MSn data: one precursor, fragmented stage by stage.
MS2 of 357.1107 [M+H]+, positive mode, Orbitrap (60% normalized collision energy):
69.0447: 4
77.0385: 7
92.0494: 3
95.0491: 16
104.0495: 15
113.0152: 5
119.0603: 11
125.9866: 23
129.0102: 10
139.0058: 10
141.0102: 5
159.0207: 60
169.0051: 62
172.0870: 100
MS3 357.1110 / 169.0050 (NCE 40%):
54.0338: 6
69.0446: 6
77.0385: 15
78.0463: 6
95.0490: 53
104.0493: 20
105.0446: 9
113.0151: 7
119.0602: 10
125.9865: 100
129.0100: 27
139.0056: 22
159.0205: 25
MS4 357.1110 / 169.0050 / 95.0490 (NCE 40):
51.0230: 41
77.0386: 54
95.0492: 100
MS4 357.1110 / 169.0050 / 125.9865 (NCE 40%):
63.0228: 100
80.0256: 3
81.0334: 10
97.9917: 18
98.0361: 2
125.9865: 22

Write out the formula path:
C18H18ClN4O2+, minus C10H12N4 gives C8H6ClO2+, minus C2H3O gives C6H3ClO+
- Empirical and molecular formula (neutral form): C18H17ClN4O2
- Proposed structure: c1ccccc1-c1n[nH]c(CCNC(=O)c2cc(Cl)cc(OC)c2)n1
